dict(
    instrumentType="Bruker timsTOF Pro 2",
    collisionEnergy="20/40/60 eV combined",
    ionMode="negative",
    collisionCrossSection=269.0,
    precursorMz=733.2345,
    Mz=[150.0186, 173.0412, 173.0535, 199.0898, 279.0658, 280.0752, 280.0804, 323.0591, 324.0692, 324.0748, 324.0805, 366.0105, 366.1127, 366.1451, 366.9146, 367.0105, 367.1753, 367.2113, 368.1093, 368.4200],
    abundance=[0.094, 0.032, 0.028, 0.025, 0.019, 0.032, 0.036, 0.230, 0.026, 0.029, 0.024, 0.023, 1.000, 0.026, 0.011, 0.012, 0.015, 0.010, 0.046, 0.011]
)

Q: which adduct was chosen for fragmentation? [2M-H]-
Formula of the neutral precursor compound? C16H21N3O5S
Annotate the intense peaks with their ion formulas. 366.1127 C16H20N3O5S-; 150.0186 C7H4NO3-
Report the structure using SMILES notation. CC(C)Oc1ccc(C(=O)O)cc1NS(=O)(=O)c1cnn(C(C)C)c1
Name: 3-[1-(propan-2-yl)-1H-pyrazole-4-sulfonamido]-4-(propan-2-yloxy)benzoic acid
